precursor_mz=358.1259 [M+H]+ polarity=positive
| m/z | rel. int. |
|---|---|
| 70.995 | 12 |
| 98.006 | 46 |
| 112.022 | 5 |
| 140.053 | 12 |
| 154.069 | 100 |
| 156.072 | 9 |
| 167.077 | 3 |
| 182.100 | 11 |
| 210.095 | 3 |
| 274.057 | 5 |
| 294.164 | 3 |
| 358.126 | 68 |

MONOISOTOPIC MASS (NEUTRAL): 357.1181
Which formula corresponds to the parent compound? C15H23N3O3S2
Give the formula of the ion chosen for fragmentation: C15H24N3O3S2+
Best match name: 5-{1-[(2-tert-butyl-1,3-thiazol-4-yl)methanesulfonyl]ethyl}-3-(propan-2-yl)-1,2,4-oxadiazole
Report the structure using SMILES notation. CC(C)c1noc(C(C)S(=O)(=O)Cc2csc(C(C)(C)C)n2)n1
Instrument: Bruker timsTOF Pro 2
CE: stepped 20/40/60 eV
CCS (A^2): 178.5
